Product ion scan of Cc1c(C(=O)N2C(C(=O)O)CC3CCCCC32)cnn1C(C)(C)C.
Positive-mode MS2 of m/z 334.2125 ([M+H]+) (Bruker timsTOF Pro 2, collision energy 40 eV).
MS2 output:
Ion m/z = 109.040,124.113,165.103,170.118,278.151
INTENSITY = 1000,96,28,151,39
CCS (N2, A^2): 180.9
